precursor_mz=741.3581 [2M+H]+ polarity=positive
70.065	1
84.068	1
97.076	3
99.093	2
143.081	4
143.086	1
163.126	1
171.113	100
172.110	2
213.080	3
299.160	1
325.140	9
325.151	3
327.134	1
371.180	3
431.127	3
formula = C18H22N6O3
fragments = 171.113 C8H15N2O2+, 143.081 C6H11N2O2+, 97.076 C5H9N2+
smiles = CCOC(=O)N1CCN(Cc2nnc3n(C)c(=O)c4ccccc4n23)CC1
instrument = Bruker timsTOF Pro 2
collision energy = 60 eV
ccs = 263.3
